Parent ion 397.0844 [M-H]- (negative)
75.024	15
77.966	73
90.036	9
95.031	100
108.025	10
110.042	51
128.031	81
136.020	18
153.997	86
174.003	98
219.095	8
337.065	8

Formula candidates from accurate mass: C16H11F5N6O (+0.6 ppm), C18H17F3N2O3S (+1.2 ppm), C14H19N6O4PS (-2.3 ppm), C14H26Cl2F2O4S (+5.0 ppm), C11H18ClF2N8O2P (-7.6 ppm); 215 CHNOPSFCl formulas within 10 ppm
What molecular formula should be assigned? C18H17F3N2O3S
Q: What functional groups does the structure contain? amide; sulfonamide; benzene ring; piperidine; aryl fluoride
What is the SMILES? O=C(Nc1cccc(F)c1F)C1CCN(S(=O)(=O)c2ccccc2F)CC1
Which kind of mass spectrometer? Bruker timsTOF Pro 2
Energy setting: 60 eV
CCS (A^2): 181.3
